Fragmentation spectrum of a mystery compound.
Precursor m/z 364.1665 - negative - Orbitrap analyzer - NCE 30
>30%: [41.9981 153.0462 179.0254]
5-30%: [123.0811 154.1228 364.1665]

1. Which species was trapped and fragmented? [M-H]-
2. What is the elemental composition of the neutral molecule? C18H24FN3O4
3. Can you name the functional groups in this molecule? amide; alcohol; urea; benzene ring; morpholine; aryl fluoride
4. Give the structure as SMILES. NC(=O)c1cc(NC(=O)N2CCOCC2C2CCCCC2O)ccc1F
